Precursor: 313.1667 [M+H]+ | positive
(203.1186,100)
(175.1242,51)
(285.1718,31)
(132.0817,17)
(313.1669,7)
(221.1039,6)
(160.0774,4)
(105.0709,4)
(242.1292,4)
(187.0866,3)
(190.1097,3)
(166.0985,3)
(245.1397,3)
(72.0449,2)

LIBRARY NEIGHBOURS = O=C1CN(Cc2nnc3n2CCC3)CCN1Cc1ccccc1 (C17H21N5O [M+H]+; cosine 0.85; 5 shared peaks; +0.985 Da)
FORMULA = C17H20N4O2
FRAGMENTS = 285.1718 C16H21N4O+; 242.1292 C14H16N3O+; 221.1039 C10H13N4O2+; 203.1186 C12H15N2O+; 175.1242 C11H15N2+; 160.0774 C10H10NO+; 132.0817 C9H10N+; 105.0709 C8H9+
NEUTRAL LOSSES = CO (carbon monoxide) to 285.1718
RDBE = 10
GROUPS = lactam, tertiary amine, benzene ring, piperazine
NAME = 4-[(5-cyclopropyl-1,2,4-oxadiazol-3-yl)methyl]-3-(2-methylphenyl)piperazin-2-one
SMILES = Cc1ccccc1C1C(=O)NCCN1Cc1noc(C2CC2)n1
INSTRUMENT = Bruker timsTOF Pro 2
COLLISION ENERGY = 20 eV
CCS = 175.3
